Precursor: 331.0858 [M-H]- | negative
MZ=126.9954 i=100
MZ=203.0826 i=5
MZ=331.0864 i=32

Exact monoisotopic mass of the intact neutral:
332.0928
Formula:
C17H17ClN2O3
Molecular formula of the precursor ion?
C17H16ClN2O3-
Top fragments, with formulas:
203.0826 C11H11N2O2-, 126.9954 C6H4ClO-
Which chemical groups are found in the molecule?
carboxylic acid, tertiary amine, benzene ring, pyridine, pyrrolidine, aryl chloride
Candidate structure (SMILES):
O=C(O)c1cccnc1CN1CCC(Oc2ccccc2Cl)C1
Instrument:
Bruker timsTOF Pro 2
Which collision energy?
20/40/60 eV combined
Collision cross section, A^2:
176.1
